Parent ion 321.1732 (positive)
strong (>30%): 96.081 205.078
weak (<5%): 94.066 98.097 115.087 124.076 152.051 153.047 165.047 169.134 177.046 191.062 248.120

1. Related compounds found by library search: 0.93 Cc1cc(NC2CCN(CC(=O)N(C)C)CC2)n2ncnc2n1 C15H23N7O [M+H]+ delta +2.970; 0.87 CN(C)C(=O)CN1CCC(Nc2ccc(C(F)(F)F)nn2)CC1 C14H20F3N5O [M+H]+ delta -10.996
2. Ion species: [M+H]+
3. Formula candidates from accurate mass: C14H26FN2O3P (-1.8 ppm), C16H21FN4O2 (+3.3 ppm), C13H25ClF4N2 (+5.3 ppm); 29 CHNOPSFCl formulas within 10 ppm
4. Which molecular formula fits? C16H21FN4O2
5. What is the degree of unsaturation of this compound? 8
6. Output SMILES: CN(C)C(=O)CN1CCC(Nc2nc3c(F)cccc3o2)CC1
7. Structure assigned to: 2-{4-[(4-fluoro-1,3-benzoxazol-2-yl)amino]piperidin-1-yl}-N,N-dimethylacetamide
8. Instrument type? Bruker timsTOF Pro 2
9. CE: 40 eV
10. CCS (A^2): 170.9
